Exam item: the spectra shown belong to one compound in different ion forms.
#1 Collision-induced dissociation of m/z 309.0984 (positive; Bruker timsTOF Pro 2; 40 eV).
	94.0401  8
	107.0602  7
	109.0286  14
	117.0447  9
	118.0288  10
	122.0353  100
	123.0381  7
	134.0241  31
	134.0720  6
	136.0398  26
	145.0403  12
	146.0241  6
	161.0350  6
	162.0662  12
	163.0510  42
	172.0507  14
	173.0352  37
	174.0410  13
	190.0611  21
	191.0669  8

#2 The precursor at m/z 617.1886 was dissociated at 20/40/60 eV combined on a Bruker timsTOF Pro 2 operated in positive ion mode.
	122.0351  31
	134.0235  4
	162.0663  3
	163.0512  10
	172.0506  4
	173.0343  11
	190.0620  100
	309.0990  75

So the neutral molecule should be 308.0911 from 309.0984 as [M+H]+, 308.0907 from 617.1886 as [2M+H]+.
Question: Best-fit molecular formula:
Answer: C16H12N4O3
Question: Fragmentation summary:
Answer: from the [2M+H]+ precursor, 309.0990 C16H13N4O3+, 190.0620 C9H8N3O2+, 173.0343 C9H5N2O2+, 172.0506 C9H6N3O+, 162.0663 C8H8N3O+
Question: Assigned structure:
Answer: N#Cc1cccc(OCc2ccoc2C(=O)Nc2cn[nH]c2)c1
